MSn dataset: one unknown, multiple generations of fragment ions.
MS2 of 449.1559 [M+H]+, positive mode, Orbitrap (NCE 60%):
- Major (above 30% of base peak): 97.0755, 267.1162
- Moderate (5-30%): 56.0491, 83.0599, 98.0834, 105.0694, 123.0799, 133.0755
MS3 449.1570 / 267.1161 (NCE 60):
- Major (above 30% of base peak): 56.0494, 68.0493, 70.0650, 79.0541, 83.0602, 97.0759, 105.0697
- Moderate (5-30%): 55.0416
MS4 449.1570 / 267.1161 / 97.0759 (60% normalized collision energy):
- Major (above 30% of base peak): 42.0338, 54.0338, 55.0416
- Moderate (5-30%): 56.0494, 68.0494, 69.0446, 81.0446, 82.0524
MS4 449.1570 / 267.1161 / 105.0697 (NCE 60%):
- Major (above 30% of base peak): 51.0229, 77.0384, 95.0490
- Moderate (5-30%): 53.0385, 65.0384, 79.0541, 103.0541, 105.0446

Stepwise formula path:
C20H23F2N6O2S+, minus C7H4F2N4 gives C13H19N2O2S+, minus C8H10O2S gives C5H9N2+
C20H23F2N6O2S+, minus C7H4F2N4 gives C13H19N2O2S+, minus C5H10N2O2S gives C8H9+
formula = C20H22F2N6O2S
smiles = Cc1ccc(S(=O)(=O)N2CCN(Cc3nnnn3-c3ccc(F)c(F)c3)CC2)c(C)c1
